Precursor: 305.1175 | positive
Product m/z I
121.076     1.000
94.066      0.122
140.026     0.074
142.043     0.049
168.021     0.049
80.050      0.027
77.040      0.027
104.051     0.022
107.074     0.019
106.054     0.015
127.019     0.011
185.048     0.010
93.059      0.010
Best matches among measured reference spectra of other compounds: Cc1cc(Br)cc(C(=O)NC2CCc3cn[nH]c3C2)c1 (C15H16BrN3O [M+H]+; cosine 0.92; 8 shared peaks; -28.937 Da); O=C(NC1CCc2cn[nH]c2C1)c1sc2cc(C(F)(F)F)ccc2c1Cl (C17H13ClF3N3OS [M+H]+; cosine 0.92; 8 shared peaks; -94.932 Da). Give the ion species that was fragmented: [M+H]+. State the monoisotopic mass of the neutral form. 304.1091. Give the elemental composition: C15H17ClN4O. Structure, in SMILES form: CNc1ccc(Cl)c(C(=O)NC2CCCc3cn[nH]c32)c1. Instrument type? Bruker timsTOF Pro 2. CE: 40 eV. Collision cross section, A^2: 253.1.
